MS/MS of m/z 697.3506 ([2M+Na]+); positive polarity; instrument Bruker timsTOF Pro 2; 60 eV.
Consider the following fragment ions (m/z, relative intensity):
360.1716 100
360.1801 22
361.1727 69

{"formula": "C17H24FN3O3", "rdbe": "7"}
